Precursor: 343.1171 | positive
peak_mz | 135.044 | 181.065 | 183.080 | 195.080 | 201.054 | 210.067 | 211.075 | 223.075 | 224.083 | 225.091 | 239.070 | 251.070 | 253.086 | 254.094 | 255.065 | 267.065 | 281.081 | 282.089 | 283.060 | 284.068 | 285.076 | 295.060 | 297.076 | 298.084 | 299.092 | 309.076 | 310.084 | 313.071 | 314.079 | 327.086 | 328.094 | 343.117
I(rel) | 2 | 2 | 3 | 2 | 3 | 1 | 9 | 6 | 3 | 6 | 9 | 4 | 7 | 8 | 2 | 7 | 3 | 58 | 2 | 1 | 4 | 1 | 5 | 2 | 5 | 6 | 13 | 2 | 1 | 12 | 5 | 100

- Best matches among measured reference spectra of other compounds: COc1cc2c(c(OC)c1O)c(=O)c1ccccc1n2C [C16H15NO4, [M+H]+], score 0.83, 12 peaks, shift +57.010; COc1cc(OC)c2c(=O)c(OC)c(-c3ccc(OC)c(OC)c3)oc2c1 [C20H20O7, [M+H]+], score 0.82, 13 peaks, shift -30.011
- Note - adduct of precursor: [M+H]+
- Formulas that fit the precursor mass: C19H18O6 (-1.5 ppm), C9H20Cl2N8O2 (+3.5 ppm), C12H24ClN2O5P (-3.8 ppm), C20H22OS2 (-4.0 ppm); 44 CHNOPSFCl formulas within 5 ppm
- What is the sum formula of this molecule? C19H18O6
- Calc. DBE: 11
- Ontology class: Phenylpropanoids and polyketides / Flavonoids
- Biosynthetic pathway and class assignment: Shikimates and Phenylpropanoids / Flavonoids
- Give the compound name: Tetramethylkaempferol
- Compound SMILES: COc1ccc(-c2oc3cc(OC)cc(OC)c3c(=O)c2OC)cc1
- Which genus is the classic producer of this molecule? Kaempferia
- MS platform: Orbitrap ID-X
- CE: merged NCE 20/45/60
